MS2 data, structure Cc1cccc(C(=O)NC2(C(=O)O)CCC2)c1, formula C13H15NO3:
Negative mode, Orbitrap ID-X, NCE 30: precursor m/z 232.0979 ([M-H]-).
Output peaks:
TALL [above 30% of base peak]: 160.076 [C10H10NO-] | MEDIUM [5-30%]: 91.055 [C7H7-],133.066,145.053 [C9H7NO-],188.108 [C12H14NO-],204.066 [C11H10NO3-],232.098 [C13H14NO3-] | SHORT [below 5%]: 41.998 [CNO-],96.045 [C5H6NO-]
